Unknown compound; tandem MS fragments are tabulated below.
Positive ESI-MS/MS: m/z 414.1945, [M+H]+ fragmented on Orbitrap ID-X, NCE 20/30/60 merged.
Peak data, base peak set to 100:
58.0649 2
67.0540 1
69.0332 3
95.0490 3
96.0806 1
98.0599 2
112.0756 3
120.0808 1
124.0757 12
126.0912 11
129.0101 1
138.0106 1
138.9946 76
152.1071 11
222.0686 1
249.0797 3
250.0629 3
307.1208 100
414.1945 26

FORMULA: C23H28ClN3O2
CLASS: Benzenoids > Benzene and substituted derivatives > Benzoyl derivatives
SMILES: CN(CCCNC(=O)C1CCCN(C(=O)c2cccc(Cl)c2)C1)c1ccccc1
